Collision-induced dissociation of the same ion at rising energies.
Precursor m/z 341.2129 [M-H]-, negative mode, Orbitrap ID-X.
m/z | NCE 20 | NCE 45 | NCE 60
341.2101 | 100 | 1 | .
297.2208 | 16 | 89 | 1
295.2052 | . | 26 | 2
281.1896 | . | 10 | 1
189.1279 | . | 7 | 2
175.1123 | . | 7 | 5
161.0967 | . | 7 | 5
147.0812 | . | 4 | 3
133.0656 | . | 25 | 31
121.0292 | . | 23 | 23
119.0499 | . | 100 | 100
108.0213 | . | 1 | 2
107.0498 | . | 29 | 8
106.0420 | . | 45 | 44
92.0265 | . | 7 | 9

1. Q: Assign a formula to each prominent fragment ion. 297.2208 C21H29O-, 295.2052 C21H27O-, 281.1896 C20H25O-, 133.0656 C9H9O-, 121.0292 C7H5O2-, 119.0499 C8H7O-, 107.0498 C7H7O-, 106.0420 C7H6O-
2. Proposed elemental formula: C22H30O3
3. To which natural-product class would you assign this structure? Polyketides / Aromatic polyketides
4. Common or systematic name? 2-Hydroxy-6-pentadeca-8,11,14-trienylbenzoic acid
5. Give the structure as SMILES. C=CCC=CCC=CCCCCCCCc1cccc(O)c1C(=O)O
